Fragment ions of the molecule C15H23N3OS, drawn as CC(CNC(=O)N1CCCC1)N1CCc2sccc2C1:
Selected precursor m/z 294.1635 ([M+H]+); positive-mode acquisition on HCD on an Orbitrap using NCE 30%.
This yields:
155.1175 / 100.0
223.0899 / 37.1
113.0706 / 22.2
98.0598 / 13.7
72.0805 / 5.8
294.1637 / 3.4
184.1443 / 3.0
